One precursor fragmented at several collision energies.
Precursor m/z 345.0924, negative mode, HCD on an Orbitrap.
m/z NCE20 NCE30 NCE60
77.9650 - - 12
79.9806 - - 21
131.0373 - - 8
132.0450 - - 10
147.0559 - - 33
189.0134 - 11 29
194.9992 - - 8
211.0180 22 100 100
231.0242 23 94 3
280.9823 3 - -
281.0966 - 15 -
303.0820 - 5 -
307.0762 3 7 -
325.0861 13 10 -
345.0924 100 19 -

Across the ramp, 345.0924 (C14H18FN2O5S-) is the base peak at the low end and 211.0180 (C8H7N2O3S-) at the high end.
Q: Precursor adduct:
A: [M-H]-
Q: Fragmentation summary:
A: 325.0861 C14H17N2O5S-, 281.0966 C13H17N2O3S-, 231.0242 C8H8FN2O3S-, 211.0180 C8H7N2O3S-, 189.0134 C6H6FN2O2S-, 132.0450 C8H6NO-, 79.9806 H2NO2S-, 77.9650 NO2S-
Q: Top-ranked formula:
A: C14H19FN2O5S
Q: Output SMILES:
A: CC(=O)Nc1cc(S(=O)(=O)NC(C)(C)CCC(=O)O)ccc1F
